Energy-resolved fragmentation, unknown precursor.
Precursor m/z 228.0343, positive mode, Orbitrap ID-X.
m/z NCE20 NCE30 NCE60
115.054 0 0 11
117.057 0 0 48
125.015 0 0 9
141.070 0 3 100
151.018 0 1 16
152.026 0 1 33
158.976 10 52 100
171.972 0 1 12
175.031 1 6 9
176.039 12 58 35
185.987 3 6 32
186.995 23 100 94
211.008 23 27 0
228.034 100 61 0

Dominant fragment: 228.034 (C11H12Cl2N+) at low energy, 158.976 (C7H5Cl2+) at high energy.
1. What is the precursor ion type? [M+H]+
2. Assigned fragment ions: 211.008 C11H9Cl2+, 186.995 C8H7Cl2N+, 185.987 C8H6Cl2N+, 176.039 C11H9Cl+, 158.976 C7H5Cl2+, 152.026 C8H7ClN+, 151.018 C8H6ClN+, 141.070 C11H9+
3. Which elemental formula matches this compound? C11H11Cl2N
4. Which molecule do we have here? Amitifadine
5. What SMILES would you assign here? Clc1ccc(C23CNCC2C3)cc1Cl
